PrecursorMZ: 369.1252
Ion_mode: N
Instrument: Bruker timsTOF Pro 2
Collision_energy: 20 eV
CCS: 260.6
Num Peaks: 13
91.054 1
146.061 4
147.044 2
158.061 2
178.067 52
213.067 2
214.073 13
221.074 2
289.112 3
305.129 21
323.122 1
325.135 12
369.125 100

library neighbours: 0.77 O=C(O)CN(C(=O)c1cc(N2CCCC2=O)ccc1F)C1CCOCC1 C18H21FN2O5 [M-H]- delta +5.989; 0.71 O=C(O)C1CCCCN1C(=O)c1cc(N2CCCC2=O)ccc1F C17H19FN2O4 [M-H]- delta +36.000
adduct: [M-H]-
candidate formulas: C20H19FN2O4 (-1.1 ppm), C15H28ClO6P (+3.4 ppm), C17H19N6O2P (+4.8 ppm), C8H22F4N8S2 (-5.5 ppm), C15H19FN4O6 (+9.8 ppm); 106 CHNOPSFCl formulas within 10 ppm
formula: C20H19FN2O4
fragments: 305.129 C19H17N2O2-; 214.073 C12H10N2O2-; 178.067 C10H9FNO-
smiles: O=C(NC(Cc1ccccc1)C(=O)O)c1cc(N2CCCC2=O)ccc1F
